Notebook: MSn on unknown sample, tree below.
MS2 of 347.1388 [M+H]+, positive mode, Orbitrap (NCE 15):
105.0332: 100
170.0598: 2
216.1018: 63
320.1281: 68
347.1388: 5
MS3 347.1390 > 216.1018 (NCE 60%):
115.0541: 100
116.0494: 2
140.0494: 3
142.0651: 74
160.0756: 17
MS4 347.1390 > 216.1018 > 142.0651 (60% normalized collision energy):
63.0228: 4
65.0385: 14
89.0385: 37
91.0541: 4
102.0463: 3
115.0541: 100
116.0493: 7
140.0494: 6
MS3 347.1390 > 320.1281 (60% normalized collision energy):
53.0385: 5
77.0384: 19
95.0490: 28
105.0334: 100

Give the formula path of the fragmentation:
C21H19N2O3+ -(C8H5NO)-> C13H14NO2+ -(C3H6O2)-> C10H8N+
C21H19N2O3+ -(CHN)-> C20H18NO3+
Question: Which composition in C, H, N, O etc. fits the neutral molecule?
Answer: C21H18N2O3
Question: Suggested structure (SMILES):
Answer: CCOC(=O)CC1(C#N)c2ccccc2C=CN1C(=O)c1ccccc1
Question: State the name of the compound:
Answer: ethyl(2-benzoyl-1-cyano-1,2-dihydro-1-isoquinolinyl)acetate
